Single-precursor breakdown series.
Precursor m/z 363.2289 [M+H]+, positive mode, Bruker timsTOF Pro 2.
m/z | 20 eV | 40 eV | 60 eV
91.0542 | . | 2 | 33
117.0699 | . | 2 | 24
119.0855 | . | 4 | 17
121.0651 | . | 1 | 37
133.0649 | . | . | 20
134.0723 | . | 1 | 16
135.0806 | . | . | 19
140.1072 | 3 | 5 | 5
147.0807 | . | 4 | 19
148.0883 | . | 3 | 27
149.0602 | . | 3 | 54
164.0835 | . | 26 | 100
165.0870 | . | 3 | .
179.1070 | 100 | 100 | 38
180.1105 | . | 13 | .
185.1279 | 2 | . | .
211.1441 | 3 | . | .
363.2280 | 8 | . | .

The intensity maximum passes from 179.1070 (C11H15O2+) at low energy to 164.0835 (C10H12O2+) at high energy.
{"fragments": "179.1070 C11H15O2+; 164.0835 C10H12O2+; 149.0602 C9H9O2+; 148.0883 C10H12O+; 147.0807 C10H11O+; 135.0806 C9H11O+; 134.0723 C9H10O+; 133.0649 C9H9O+", "formula": "C20H30N2O4", "smiles": "C(C(=O)NC(C)c1cc(OC)c(OC)cc1C)N1CCOC2(CCC2)C1"}
